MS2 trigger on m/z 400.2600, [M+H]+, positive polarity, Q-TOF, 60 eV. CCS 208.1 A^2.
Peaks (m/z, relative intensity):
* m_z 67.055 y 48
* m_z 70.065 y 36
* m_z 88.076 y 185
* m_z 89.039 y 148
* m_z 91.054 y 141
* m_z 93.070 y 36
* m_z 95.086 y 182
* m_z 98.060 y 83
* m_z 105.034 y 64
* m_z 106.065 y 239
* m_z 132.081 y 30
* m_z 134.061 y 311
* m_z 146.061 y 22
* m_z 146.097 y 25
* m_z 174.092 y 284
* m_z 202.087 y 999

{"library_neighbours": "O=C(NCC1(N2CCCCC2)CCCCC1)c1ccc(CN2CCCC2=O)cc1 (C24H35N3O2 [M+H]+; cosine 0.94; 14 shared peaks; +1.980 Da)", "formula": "C23H33N3O3", "smiles": "O=C(NCC1(N2CCOCC2)CCCCC1)c1ccc(CN2CCCC2=O)cc1", "name": "N-{[1-(morpholin-4-yl)cyclohexyl]methyl}-4-[(2-oxopyrrolidin-1-yl)methyl]benzamide"}
